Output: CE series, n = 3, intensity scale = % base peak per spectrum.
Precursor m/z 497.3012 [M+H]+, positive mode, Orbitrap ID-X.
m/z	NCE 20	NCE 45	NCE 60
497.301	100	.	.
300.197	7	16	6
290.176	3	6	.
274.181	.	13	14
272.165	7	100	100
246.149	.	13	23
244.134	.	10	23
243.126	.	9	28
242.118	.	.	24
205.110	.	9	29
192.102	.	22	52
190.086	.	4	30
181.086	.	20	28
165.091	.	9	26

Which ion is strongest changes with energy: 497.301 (C29H41N2O5+) at the low end, 272.165 (C17H22NO2+) at the high end.
MS2 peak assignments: 300.197 C19H26NO2+, 274.181 C17H24NO2+, 272.165 C17H22NO2+, 246.149 C15H20NO2+, 244.134 C15H18NO2+, 243.126 C15H17NO2+, 242.118 C15H16NO2+, 205.110 C12H15NO2+
Give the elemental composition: C29H40N2O5
Any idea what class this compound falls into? Alkaloids and derivatives > Emetine alkaloids
Structure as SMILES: CCC1C[N+]2([O-])CCc3cc(OC)c(OC)cc3C2CC1CC1NCCc2cc(OC)c(OC)cc21
